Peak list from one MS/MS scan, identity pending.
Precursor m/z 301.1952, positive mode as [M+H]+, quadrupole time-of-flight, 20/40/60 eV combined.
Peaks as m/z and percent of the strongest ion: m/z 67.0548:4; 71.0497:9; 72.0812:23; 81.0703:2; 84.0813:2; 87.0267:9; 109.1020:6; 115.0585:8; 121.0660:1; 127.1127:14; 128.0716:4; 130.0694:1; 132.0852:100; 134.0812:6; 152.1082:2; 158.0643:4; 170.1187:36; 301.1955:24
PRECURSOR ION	C15H29N2O2S+
FRAGMENTS	170.1187 C9H16NO2+; 132.0852 C6H14NS+; 127.1127 C8H15O+; 115.0585 C6H11S+; 109.1020 C8H13+; 87.0267 C4H7S+; 72.0812 C4H10N+; 71.0497 C4H7O+
FORMULA	C15H28N2O2S
RDBE	3
SMILES	CC(CCC1CCCO1)NC(=O)N1CCSC(C)(C)C1
